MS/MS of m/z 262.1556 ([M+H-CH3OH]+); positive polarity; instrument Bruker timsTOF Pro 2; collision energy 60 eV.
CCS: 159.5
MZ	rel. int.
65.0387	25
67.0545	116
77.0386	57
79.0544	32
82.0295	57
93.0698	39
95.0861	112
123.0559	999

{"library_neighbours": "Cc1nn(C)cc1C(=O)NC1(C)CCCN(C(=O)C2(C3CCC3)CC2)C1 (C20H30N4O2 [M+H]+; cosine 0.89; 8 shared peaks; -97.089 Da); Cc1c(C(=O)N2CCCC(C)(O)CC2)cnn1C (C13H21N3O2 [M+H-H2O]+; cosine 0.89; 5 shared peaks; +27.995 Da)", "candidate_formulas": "C15H23N3O3 (+2.0 ppm), C13H25F2N3S (+2.8 ppm), C10H24ClN7O (+5.0 ppm), C9H24N7O2P (+5.6 ppm), C15H26ClF2N (+8.0 ppm); 13 CHNOPSFCl formulas within 10 ppm", "formula": "C15H23N3O3", "fragments": "123.0559 C6H7N2O+, 95.0861 C7H11+, 93.0698 C7H9+, 82.0295 C4H4NO+, 79.0544 C6H7+, 77.0386 C6H5+, 67.0545 C5H7+", "smiles": "COC(=O)C1CCCCCC1NC(=O)c1cn(C)nc1C"}
